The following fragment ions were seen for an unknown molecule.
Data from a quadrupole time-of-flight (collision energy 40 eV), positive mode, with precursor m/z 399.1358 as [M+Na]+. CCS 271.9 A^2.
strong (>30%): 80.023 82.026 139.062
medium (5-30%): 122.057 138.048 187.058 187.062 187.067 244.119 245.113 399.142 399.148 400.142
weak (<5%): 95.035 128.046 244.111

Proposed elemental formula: C19H24N2O4S. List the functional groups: amide; alcohol; aniline nitrogen; sulfonamide; benzene ring. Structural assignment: Cc1ccc(S(=O)(=O)N(CCC(=O)NCC(C)O)c2ccccc2)cc1.
